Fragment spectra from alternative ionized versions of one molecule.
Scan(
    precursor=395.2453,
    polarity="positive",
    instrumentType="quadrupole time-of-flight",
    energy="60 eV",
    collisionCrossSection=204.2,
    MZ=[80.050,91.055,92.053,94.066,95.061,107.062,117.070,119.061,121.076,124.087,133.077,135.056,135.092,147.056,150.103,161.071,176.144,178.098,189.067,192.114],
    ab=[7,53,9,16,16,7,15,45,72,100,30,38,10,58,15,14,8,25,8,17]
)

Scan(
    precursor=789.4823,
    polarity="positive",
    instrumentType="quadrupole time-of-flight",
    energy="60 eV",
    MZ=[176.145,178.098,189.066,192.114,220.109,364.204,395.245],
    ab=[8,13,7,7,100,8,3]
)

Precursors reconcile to 394.2380 from 395.2453 as [M+H]+, 394.2375 from 789.4823 as [2M+H]+.
What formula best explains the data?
C23H30N4O2
Major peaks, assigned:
from the [2M+H]+ precursor, 364.204 C22H26N3O2+; 220.109 C11H14N3O2+; 192.114 C10H14N3O+; 178.098 C9H12N3O+; 176.145 C12H18N+
Which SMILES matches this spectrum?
CN1C(=O)CCC(C(=O)N2CCC(Cc3ccccc3)CC2)C1c1cnn(C)c1
Exam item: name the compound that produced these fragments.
5-(4-benzylpiperidine-1-carbonyl)-1-methyl-6-(1-methyl-1H-pyrazol-4-yl)piperidin-2-one
